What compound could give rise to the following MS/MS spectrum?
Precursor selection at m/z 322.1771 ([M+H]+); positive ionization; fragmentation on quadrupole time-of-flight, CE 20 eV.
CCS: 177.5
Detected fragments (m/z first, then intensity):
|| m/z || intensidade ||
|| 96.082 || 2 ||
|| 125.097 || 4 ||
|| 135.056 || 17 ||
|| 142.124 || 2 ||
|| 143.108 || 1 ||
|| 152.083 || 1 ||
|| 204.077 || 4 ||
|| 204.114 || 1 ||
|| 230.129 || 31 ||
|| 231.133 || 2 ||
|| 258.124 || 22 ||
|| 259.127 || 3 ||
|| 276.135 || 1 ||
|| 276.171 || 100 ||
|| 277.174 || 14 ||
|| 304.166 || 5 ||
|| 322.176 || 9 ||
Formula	C16H23N3O4
Smiles	n1[nH]c(C2CC2)cc1C(=O)NC1(C(=O)O)CC(OCC)C1(C)C
